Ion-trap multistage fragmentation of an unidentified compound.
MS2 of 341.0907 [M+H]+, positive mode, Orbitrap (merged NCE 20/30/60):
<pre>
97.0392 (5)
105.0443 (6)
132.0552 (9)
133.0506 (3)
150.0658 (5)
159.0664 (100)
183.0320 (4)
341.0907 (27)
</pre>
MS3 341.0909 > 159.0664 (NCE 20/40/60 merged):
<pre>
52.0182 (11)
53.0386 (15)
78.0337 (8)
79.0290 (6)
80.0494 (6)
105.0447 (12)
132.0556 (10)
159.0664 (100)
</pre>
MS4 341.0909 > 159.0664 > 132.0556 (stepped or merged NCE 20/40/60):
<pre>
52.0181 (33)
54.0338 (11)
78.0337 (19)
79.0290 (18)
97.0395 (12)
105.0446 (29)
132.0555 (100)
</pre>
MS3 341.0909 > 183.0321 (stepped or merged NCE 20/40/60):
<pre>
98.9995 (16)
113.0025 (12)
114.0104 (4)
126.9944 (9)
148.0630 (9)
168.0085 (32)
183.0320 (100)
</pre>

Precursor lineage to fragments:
C16H14ClN6O+ -(C8H7ClN2O)-> C8H7N4+ -(CHN)-> C7H6N3+
C16H14ClN6O+ -(C8H6N4)-> C8H8ClN2O+
What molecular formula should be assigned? C16H13ClN6O. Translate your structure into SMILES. CN(c1nc2cc(Cl)ccc2o1)C1CN(c2nccnc2C#N)C1.
